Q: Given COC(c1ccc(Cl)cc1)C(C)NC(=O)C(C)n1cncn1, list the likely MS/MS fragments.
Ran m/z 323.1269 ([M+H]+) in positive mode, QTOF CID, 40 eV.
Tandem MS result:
mass:96.056 int:87 ion:C4H6N3+
mass:103.055 int:37 ion:C8H7+
mass:115.055 int:187 ion:C9H7+
mass:116.063 int:239 ion:C9H8+
mass:125.016 int:190 ion:C7H6Cl+
mass:131.074 int:65 ion:C9H9N+
mass:132.081 int:38 ion:C9H10N+
mass:139.031 int:108 ion:C8H8Cl+
mass:141.072 int:89
mass:142.077 int:127
mass:144.081 int:52 ion:C10H10N+
mass:151.032 int:370 ion:C9H8Cl+
mass:153.046 int:42 ion:C9H10Cl+
mass:155.027 int:430 ion:C8H8ClO+
mass:159.104 int:106
mass:165.037 int:63
mass:168.058 int:999 ion:C9H11ClN+
mass:177.047 int:58
mass:194.036 int:48 ion:C10H9ClNO+
mass:194.074 int:891 ion:C11H13ClN+
Ion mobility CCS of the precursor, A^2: 168.3
